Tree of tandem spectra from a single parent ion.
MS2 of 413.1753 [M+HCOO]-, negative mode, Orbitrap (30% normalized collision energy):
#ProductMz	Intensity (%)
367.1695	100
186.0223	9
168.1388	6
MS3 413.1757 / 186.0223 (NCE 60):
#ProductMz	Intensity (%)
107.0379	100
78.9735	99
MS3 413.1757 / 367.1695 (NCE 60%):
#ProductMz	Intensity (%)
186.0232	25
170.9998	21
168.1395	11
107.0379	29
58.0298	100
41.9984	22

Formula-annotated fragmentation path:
C19H29N2O6S-, minus C12H21NO3 gives C7H8NO3S-
C19H29N2O6S-, minus CH2O2 gives C18H27N2O4S-
Formula: C18H28N2O4S
Smiles: c1cc(OC)ccc1S(=O)(=O)NCCC(=O)NC1CCCCCCC1
